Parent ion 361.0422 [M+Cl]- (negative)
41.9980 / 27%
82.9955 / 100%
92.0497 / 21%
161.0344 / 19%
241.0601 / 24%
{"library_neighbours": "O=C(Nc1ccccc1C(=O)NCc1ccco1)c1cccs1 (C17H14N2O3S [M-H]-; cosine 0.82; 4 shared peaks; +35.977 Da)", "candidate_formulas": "C17H14N2O3S (+0.9 ppm), C8H18Cl2F2N4O3 (+1.2 ppm), C10H20ClN4O2PS (-1.6 ppm); 46 CHNOPSFCl formulas within 5 ppm", "formula": "C17H14N2O3S", "fragments": "82.9955 C4H3S-, 41.9980 CNO-", "diagnostic_ions": "41.9980 = cyanate", "smiles": "O=C(NCc1ccco1)c1cccc(NC(=O)c2cccs2)c1", "instrument": "Orbitrap ID-X", "collision_energy": "NCE 60"}
